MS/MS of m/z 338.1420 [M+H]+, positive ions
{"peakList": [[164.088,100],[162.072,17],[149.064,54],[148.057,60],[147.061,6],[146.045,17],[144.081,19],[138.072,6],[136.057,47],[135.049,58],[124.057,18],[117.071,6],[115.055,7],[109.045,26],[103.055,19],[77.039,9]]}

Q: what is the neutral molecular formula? C18H16FN5O. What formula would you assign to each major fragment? 164.088 C10H11FN+; 148.057 C9H7FN+; 135.049 C8H6FN+. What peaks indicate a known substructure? 109.045 = fluorobenzyl. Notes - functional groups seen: amide, benzene ring, aryl fluoride. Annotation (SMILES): CC(C(=O)N1CCc2ccc(F)cc21)n1nnc(-c2ccccc2)n1. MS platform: Bruker timsTOF Pro 2. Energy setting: 60 eV. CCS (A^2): 183.3.
